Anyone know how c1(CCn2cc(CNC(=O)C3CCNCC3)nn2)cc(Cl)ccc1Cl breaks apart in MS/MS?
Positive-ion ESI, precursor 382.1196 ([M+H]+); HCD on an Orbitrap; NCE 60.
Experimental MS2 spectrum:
56.049 28
84.081 98
94.065 23
112.076 71
137.015 15
158.976 100
170.976 32
172.992 18
